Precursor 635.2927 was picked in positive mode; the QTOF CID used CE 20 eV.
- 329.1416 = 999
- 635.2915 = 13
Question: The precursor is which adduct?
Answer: [2M+Na]+
Question: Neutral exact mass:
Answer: 306.1514
Question: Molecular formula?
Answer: C15H22N4OS
